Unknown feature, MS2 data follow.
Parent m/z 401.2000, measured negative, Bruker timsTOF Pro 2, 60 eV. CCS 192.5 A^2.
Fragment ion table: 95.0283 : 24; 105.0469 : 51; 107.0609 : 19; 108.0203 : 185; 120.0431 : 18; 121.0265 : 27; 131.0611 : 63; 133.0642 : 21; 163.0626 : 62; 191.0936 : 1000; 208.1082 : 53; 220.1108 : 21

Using [M-H]-, the arithmetic 401.2000 + 1.0073 gives 402.2073 Da for M.
Within 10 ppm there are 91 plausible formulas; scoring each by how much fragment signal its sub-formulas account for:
C21H27FN4O3 +1.4 ppm, 100%
C18H28F2N4O4 -1.5 ppm, 100%
C19H29F3N4S +1.9 ppm, 100%
C21H27FN4O3 or C18H28F2N4O4? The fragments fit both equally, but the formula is C21H27FN4O3 (+1.4 ppm, RDBE 10).
Main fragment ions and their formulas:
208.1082 C10H14N3O2-, loss of C11H12FNO
191.0936 C9H11N4O-, loss of C12H15FO2
131.0611 C8H7N2-, loss of C13H19FN2O3
108.0203 C4H2N3O-, loss of C17H24FNO2
Q: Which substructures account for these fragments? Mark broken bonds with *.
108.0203 *C(=O)Nc1c[nH]nc1*
Output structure O=C(COC)Nc1c[nH]nc1C1CCCN(C(=O)C(C)(C)c2ccc(F)cc2)C1, formula C21H27FN4O3.
